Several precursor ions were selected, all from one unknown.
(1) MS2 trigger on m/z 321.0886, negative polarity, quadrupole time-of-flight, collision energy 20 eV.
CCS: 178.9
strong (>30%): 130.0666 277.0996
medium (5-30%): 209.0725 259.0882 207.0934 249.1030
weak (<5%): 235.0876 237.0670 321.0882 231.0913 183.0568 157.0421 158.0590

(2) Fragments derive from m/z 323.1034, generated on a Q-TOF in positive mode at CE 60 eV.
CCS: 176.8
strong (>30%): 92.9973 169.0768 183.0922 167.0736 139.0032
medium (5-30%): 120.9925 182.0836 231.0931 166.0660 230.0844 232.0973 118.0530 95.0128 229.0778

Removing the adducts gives 322.0959 from 321.0886 as [M-H]-; 322.0961 from 323.1034 as [M+H]+.
Molecular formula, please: C18H14N2O4
Top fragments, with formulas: from the [M+H]+ precursor, 183.0922 C12H11N2+, 167.0736 C12H9N+, 139.0032 C6H3O4+, 120.9925 C6HO3+, 92.9973 C5HO2+
Give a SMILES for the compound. O=C(O)c1coc(C(=O)Nc2ccccc2Nc2ccccc2)c1
